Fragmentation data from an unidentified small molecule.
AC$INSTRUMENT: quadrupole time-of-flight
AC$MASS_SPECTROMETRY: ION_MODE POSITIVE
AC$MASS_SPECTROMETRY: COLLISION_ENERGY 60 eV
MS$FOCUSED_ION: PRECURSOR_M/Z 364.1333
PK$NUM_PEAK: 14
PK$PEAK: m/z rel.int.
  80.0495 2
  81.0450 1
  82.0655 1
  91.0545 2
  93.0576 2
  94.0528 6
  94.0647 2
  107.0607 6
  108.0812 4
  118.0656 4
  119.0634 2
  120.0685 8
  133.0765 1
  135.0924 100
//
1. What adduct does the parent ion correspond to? [M+H]+
2. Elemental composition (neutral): C17H21N3O4S
3. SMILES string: CN(Cc1cn2c(n1)CCCC2)S(=O)(=O)c1ccc2c(c1)OCCO2
